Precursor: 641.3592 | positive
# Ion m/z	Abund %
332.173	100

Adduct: [2M+Na]+
Neutral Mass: 309.1841
Formula: C19H23N3O
Precursor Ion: C38H46N6NaO2+
Rdbe: 10
Instrument: Bruker timsTOF Pro 2
Collision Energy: 20/40/60 eV combined
Ccs: 240.8
